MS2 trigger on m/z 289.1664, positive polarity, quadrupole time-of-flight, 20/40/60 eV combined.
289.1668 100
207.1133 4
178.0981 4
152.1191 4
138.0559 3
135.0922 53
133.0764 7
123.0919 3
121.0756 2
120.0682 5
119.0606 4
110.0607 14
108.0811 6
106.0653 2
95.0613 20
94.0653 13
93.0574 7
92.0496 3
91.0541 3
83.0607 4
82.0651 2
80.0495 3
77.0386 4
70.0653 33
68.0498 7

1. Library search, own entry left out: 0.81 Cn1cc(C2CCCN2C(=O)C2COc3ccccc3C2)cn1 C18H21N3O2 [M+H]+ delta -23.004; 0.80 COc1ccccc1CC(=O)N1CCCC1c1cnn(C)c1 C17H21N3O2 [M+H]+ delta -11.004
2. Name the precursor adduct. [M+H]+
3. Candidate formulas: C15H20N4O2 (+1.7 ppm), C13H25N2O3P (-4.0 ppm), C14H25ClN2O2 (-4.6 ppm), C9H22F2N4O4 (-6.2 ppm), C8H17FN10O (+7.1 ppm); 15 CHNOPSFCl formulas within 10 ppm
4. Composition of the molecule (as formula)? C15H20N4O2
5. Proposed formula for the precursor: C15H21N4O2+
6. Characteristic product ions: 70.0653 = pyrrolinium (proline/pyrrolidine immonium)
7. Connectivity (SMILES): Cc1noc(C)c1CC(=O)N1CCCC1c1cnn(C)c1
8. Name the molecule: 2-(3,5-dimethyl-1,2-oxazol-4-yl)-1-[2-(1-methyl-1H-pyrazol-4-yl)pyrrolidin-1-yl]ethan-1-one
